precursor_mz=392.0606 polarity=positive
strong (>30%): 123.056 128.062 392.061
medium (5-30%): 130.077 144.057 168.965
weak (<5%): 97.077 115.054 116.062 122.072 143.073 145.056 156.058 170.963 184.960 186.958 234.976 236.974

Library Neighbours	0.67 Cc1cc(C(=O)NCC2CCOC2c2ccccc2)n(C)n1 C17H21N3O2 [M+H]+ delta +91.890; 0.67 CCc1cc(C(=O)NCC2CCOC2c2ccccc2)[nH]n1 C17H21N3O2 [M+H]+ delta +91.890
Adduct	[M+H]+
Formula	C17H18BrN3O3
Precursor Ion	C17H19BrN3O3+
Fragments	144.057 C8H6N3+; 128.062 C10H8+; 123.056 C6H7N2O+
Smiles	Cc1cc(C(=O)N2CC(C(=O)O)C(c3ccc(Br)cc3)C2)n(C)n1
Name	rac-(3R,4S)-4-(4-bromophenyl)-1-(1,3-dimethyl-1H-pyrazole-5-carbonyl)pyrrolidine-3-carboxylic acid
Instrument	Bruker timsTOF Pro 2
Collision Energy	20/40/60 eV combined
Ccs	188.5
